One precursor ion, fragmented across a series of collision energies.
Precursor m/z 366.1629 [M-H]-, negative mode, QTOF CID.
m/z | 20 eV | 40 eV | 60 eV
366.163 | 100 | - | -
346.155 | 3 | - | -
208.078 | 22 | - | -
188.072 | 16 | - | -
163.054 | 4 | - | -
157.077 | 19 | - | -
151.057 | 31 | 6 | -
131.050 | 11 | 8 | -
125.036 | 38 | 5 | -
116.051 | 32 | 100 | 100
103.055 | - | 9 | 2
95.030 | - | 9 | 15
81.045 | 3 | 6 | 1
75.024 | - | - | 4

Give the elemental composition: C21H22FN3O2. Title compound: N-{2-[(2-fluorophenyl)methyl]-3-hydroxypropyl}-5-methyl-1-phenyl-1H-pyrazole-3-carboxamide. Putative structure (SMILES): Cc1cc(C(=O)NCC(CO)Cc2ccccc2F)nn1-c1ccccc1.
